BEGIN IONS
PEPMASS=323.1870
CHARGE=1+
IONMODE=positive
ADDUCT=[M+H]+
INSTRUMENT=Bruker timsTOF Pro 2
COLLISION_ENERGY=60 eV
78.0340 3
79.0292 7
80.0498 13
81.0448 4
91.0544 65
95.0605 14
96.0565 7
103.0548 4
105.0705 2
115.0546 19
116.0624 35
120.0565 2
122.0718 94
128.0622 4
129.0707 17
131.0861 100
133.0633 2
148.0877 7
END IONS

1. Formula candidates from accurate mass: C19H22N4O (+1.1 ppm), C15H27FO6 (+1.7 ppm), C16H32ClO2P (-9.7 ppm); 25 CHNOPSFCl formulas within 10 ppm
2. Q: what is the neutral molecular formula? C19H22N4O
3. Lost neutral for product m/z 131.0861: C9H12N4O
4. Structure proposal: O=C(Cc1ccc2c(c1)CCC2)N1CCN(c2ncccn2)CC1
